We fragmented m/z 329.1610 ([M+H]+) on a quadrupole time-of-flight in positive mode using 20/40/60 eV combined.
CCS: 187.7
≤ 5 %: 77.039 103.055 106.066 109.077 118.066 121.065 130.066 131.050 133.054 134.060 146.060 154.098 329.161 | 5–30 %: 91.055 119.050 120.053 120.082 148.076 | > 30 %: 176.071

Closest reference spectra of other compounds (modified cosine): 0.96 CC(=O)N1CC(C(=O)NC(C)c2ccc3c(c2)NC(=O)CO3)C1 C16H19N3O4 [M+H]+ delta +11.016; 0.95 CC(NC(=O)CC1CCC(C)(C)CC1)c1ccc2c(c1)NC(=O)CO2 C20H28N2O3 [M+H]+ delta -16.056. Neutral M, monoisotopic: 328.1535. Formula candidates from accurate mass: C17H20N4O3 (+0.6 ppm), C14H24ClF3N2O (+2.4 ppm), C17H20F4N2 (-7.7 ppm); 44 CHNOPSFCl formulas within 10 ppm. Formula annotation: C17H20N4O3. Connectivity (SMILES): Cc1cc(C)n(CC(=O)NC(C)c2ccc3c(c2)NC(=O)CO3)n1. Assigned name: 2-(3,5-dimethyl-1H-pyrazol-1-yl)-N-[1-(3-oxo-3,4-dihydro-2H-1,4-benzoxazin-6-yl)ethyl]acetamide.
